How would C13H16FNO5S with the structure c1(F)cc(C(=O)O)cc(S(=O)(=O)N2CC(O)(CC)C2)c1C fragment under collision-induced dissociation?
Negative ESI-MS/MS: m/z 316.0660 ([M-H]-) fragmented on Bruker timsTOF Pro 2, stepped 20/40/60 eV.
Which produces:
m/z:
89.0402 109.0463 123.0612 153.0359 173.0078 216.9981 316.0669
Abund:
0.27 0.70 0.03 0.18 1.00 0.55 0.52
assignment:
[C7H5-] [C7H6F-] - [C8H6FO2-] [C7H6FO2S-] [C8H6FO4S-] [C13H15FNO5S-]
CCS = 164.7
